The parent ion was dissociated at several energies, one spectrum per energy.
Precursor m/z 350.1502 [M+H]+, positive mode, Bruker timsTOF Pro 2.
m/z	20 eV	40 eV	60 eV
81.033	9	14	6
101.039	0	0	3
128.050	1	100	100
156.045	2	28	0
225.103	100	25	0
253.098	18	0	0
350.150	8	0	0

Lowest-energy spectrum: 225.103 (C14H13N2O+) on top. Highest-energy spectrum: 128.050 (C9H6N+) on top.
{"formula": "C20H19N3O3", "smiles": "c12ccccc1ccc(C(=O)N1CCCC1C(=O)NCc1ccco1)n2", "name": "N-[(furan-2-yl)methyl]-1-(quinoline-2-carbonyl)pyrrolidine-2-carboxamide"}
